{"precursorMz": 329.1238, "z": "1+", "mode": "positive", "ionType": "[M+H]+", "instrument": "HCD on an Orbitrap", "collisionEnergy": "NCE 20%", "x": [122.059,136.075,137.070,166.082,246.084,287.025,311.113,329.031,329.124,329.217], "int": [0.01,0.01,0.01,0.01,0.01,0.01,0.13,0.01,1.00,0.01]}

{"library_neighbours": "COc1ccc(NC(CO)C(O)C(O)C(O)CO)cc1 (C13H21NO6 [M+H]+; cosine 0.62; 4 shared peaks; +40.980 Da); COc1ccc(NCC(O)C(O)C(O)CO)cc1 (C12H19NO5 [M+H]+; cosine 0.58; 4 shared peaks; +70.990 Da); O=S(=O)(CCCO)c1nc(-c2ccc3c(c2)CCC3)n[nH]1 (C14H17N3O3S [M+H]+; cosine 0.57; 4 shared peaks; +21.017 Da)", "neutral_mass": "328.1172", "formula": "C16H16N4O4", "fragments": "311.113 C16H15N4O3+", "smiles": "O=C(Nc1ccc2c(c1)OCO2)c1cc(N2CCOCC2)ncn1"}
